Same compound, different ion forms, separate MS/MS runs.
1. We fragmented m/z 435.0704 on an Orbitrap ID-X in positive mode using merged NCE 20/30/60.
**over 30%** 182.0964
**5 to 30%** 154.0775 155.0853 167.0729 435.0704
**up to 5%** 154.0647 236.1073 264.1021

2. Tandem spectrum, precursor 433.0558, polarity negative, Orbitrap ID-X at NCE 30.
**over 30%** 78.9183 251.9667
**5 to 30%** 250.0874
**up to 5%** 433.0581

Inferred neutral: 434.0631 from 435.0704 as [M+H]+, 434.0631 from 433.0558 as [M-H]-
- Formula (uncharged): C23H19BrN2O2
- Major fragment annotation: from the [M+H]+ precursor, 264.1021 C17H14NO2+, 182.0964 C13H12N+, 167.0729 C12H9N+, 155.0853 C12H11+, 154.0775 C12H10+
- Connectivity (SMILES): O=C(Nc1ccccc1Br)C1CC(=O)N(c2ccc3c4c(cccc24)CC3)C1
